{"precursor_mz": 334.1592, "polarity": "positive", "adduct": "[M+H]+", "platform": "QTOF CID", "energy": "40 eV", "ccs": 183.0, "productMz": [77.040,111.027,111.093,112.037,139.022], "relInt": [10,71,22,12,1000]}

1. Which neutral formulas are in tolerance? C11H22F3N3O5 (+2.3 ppm), C17H23N3O2S (+2.5 ppm), C22H20FNO (-2.9 ppm), C15H25FNO4P (+4.2 ppm), C15H22F3N3S (+9.8 ppm); 48 CHNOPSFCl formulas within 10 ppm
2. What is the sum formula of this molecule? C17H23N3O2S
3. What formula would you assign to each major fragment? 139.022 C7H7OS+; 111.027 C6H7S+
4. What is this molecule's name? 2,5-dimethyl-N-[(2R,3S)-2-(1,3,5-trimethyl-1H-pyrazol-4-yl)oxolan-3-yl]thiophene-3-carboxamide
5. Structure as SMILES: Cc1cc(C(=O)NC2CCOC2c2c(C)nn(C)c2C)c(C)s1
